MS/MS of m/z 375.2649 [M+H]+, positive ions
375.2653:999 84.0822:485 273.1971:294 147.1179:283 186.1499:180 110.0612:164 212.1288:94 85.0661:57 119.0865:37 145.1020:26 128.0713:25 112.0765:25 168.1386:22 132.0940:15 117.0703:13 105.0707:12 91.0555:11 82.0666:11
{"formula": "C22H34N2O3", "diagnostic_ions": "84.0822 = tetrahydropyridinium (piperidine type)", "smiles": "Cc1cc(C)c(CCNC(=O)N2CCC(OCC3CCCO3)CC2)c(C)c1", "instrument": "Bruker timsTOF Pro 2", "collision_energy": "20/40/60 eV combined", "ccs": "189.1"}
